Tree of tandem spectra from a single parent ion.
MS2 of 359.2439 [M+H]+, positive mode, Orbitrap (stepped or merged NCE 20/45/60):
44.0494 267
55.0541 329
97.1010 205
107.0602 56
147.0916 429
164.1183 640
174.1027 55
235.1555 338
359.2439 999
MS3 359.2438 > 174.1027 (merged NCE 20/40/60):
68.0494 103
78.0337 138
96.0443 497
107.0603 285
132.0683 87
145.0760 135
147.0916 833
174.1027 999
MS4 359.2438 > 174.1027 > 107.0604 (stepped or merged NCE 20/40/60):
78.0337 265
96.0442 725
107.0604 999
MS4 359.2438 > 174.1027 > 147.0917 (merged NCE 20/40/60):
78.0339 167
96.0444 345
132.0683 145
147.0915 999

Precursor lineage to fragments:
C20H31N4O2+ -(C10H19NO2)-> C10H12N3+ -(C4H5N)-> C6H7N2+
C20H31N4O2+ -(C10H19NO2)-> C10H12N3+ -(CHN)-> C9H11N2+
Formula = C20H30N4O2
Smiles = C1CC(NC(=O)C(C)NC(=O)CC2CCCCC2)CN1c1ccccn1
